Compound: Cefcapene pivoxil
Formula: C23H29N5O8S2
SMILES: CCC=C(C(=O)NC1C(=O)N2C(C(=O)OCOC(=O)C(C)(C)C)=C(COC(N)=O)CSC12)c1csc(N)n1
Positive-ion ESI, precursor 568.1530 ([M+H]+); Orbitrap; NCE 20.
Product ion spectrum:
57.0697 (11) 140.0165 (3) 181.0430 (16) 199.0534 (6)
208.0538 (100) 238.0642 (7) 242.0842 (6) 265.1000 (4)
272.0948 (9) 303.0731 (15) 319.0684 (3) 330.0360 (3)
331.0678 (3) 347.0627 (37) 349.0779 (4) 375.0578 (8)
393.0684 (4) 477.1256 (13) 479.1413 (8) 507.1361 (15)
